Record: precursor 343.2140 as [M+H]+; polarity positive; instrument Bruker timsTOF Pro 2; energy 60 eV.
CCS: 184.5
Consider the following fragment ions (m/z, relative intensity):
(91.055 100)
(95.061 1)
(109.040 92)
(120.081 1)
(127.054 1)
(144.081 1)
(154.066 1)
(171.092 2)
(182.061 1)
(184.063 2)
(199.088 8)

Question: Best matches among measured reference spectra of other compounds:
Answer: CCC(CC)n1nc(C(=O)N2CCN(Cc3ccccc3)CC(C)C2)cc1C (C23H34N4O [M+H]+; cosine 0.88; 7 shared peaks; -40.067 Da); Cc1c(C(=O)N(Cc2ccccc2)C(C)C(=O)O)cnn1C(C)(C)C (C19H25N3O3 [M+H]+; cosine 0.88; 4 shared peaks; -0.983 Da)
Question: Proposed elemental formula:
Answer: C19H26N4O2
Question: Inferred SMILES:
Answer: Cc1cc(C(=O)N(CCC(N)=O)Cc2ccccc2)nn1C(C)(C)C
Question: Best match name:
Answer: 3-[N-benzyl-1-(1-tert-butyl-5-methyl-1H-pyrazol-3-yl)formamido]propanamide
